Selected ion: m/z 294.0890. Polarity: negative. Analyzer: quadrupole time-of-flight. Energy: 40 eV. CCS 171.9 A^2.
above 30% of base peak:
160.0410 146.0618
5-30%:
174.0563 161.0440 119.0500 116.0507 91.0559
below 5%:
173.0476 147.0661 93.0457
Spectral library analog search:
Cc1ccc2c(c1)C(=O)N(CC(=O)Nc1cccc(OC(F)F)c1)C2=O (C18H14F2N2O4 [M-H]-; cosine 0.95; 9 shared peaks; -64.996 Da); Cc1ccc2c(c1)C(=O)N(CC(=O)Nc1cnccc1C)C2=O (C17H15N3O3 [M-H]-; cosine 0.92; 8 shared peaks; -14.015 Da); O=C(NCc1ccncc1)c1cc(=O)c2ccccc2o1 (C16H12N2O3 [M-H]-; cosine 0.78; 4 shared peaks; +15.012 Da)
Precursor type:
[M-H]-
Identify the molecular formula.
C16H13N3O3
Identify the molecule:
2-(5-methyl-1,3-dioxo-2,3-dihydro-1H-isoindol-2-yl)-N-(pyridin-3-yl)acetamide
Inferred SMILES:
N(C(=O)CN1C(=O)c2ccc(C)cc2C1=O)c1cccnc1
